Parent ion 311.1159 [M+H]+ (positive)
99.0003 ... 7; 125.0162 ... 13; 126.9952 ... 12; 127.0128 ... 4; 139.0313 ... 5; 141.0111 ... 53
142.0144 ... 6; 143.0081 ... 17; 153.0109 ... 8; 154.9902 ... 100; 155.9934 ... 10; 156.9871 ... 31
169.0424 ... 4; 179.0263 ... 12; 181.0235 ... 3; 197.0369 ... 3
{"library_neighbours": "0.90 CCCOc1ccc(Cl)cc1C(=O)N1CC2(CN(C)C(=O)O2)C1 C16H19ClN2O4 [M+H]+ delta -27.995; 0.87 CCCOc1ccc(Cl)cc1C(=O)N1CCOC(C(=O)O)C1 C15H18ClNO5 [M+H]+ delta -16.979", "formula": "C15H19ClN2O3", "smiles": "CCCOc1ccc(Cl)cc1C(=O)NCC1CCC(=O)N1", "instrument": "Bruker timsTOF Pro 2", "collision_energy": "40 eV", "ccs": "178.0"}
